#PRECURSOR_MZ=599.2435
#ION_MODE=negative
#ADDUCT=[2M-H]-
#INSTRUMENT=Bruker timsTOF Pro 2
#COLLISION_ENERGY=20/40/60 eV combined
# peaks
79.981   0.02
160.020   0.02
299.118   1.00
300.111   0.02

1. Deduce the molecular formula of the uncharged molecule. C12H20N4O3S
2. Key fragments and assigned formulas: 299.118 C12H19N4O3S-
3. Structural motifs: amide; sulfonamide; pyrazole
4. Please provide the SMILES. NS(=O)(=O)c1cnn(CC(=O)NC2CCCCCC2)c1
